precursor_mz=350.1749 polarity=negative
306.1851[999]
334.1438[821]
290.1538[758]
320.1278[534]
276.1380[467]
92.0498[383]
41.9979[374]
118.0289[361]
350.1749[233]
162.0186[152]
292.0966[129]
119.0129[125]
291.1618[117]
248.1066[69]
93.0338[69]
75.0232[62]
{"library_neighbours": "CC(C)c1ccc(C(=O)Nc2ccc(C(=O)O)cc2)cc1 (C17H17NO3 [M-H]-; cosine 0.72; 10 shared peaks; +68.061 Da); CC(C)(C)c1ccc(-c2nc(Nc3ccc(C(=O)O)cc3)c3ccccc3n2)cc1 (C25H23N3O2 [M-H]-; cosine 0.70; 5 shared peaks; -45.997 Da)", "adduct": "[M-H]-", "neutral_mass": "351.1834", "candidate_formulas": "C17H25F4NO2 (+0.1 ppm), C20H27F2NS (-3.0 ppm), C22H25NO3 (-3.6 ppm), C18H21N7O (+4.0 ppm), C14H26FN3O6 (+4.6 ppm); 21 CHNOPSFCl formulas within 5 ppm", "formula": "C22H25NO3", "fragments": "334.1438 C21H20NO3-; 306.1851 C21H24NO-; 290.1538 C20H20NO-", "rdbe": "11", "class": "Benzenoids > Benzene and substituted derivatives > Anilides", "smiles": "c1cc2c(cc1C(=O)Nc1ccc(C(=O)O)cc1)C(C)(C)CCC2(C)C", "instrument": "Orbitrap ID-X", "collision_energy": "NCE 60%"}
